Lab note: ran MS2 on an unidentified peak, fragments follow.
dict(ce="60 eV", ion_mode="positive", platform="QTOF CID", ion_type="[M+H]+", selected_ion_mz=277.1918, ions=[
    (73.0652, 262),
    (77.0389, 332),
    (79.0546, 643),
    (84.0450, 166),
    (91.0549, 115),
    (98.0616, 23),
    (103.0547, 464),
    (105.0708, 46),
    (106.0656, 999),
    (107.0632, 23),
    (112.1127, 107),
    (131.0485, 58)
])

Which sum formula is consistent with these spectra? C16H24N2O2. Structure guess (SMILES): CC1CN(C(=O)CC(N)c2ccccc2)CC(C)(C)O1.
